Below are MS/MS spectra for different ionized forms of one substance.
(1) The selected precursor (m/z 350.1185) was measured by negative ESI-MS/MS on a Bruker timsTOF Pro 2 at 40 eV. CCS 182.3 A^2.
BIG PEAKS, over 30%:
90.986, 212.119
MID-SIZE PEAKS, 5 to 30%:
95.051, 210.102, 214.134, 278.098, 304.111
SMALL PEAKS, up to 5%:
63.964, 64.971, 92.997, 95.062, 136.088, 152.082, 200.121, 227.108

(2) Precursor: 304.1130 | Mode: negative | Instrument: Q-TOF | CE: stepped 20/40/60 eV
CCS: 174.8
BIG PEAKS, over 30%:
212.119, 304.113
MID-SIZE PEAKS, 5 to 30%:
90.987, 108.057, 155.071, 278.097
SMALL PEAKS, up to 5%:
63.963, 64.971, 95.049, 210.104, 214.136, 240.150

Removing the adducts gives 305.1203 from 350.1185 as [M+HCOO]-, 305.1203 from 304.1130 as [M-H]-.
Suggest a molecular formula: C15H19N3O2S. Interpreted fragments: from the [M-H]- precursor, 278.097 C13H16N3O2S-, 212.119 C13H14N3-, 108.057 C5H6N3-, 90.987 C2H3O2S-, 63.963 O2S-. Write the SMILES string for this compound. O=S1(=O)CCc2nnc(CCCc3ccccc3)n2CC1.
